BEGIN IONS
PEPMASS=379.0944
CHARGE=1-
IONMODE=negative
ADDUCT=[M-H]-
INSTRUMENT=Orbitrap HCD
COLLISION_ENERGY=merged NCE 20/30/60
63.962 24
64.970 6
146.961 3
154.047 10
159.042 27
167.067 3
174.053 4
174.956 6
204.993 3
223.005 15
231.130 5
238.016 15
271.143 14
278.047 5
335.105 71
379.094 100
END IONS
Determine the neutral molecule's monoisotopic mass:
380.1018
Key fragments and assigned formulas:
335.105 C14H18F3N2O2S-; 159.042 C8H6F3-; 63.962 O2S-
Give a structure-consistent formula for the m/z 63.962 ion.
O2S-
Neutral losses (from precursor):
CO2 (carbon dioxide) to 335.105
Which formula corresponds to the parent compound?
C15H19F3N2O4S
Detected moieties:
carboxylic acid, tertiary amine, sulfonamide, benzene ring, piperidine, trifluoromethyl
Please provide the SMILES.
Cc1cc(C(F)(F)F)ccc1S(=O)(=O)NC1CCN(CC(=O)O)CC1
